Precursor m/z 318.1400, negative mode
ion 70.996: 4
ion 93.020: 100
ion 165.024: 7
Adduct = [M-H]-
Formula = C15H21N5OS
Fragments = 165.024 C6H5N4S-
Rdbe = 8
Groups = amide; thiazole
Smiles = CC1CCCC(C)C1NC(=O)Cc1csc(-c2nnc[nH]2)n1
Instrument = Bruker timsTOF Pro 2
Collision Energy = 60 eV
Ccs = 175.3
